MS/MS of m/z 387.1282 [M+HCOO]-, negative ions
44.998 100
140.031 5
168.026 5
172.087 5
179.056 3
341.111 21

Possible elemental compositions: C13H14N10O2 (-0.4 ppm), C18H16F2N4O (+2.3 ppm), C20H22O3S (+3.0 ppm), C10H15FN10O3 (-3.7 ppm), C12H27ClN4OS2 (-4.3 ppm); 35 CHNOPSFCl formulas within 5 ppm
Which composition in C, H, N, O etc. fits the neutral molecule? C18H16F2N4O
Can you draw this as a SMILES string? Cc1cc(NC(=O)NCc2ccc(F)c(F)c2)nn1-c1ccccc1
MS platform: Orbitrap ID-X
CE: 20% (normalized)
